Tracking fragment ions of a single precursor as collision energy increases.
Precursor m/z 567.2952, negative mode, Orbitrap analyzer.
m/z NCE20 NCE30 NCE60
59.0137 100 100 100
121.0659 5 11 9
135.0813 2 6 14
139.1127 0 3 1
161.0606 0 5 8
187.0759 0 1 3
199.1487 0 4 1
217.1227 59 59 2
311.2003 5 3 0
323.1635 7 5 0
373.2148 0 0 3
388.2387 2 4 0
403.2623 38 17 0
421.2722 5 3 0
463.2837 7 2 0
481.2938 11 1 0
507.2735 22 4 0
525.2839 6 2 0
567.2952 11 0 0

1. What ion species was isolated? [M-H]-
2. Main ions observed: 507.2735 C31H39O6-; 481.2938 C30H41O5-; 403.2623 C28H35O2-; 217.1227 C14H17O2-; 135.0813 C9H11O-; 121.0659 C8H9O-; 59.0137 C2H3O2-
3. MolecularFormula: C33H44O8
4. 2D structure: CC(=O)OC1CC2(C)C(CCC3C4(C)C=CC(=O)C(C)C4C(OC(C)=O)C(=O)C32C)C1=C(CCC=C(C)C)C(=O)O
5. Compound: helvolic acid
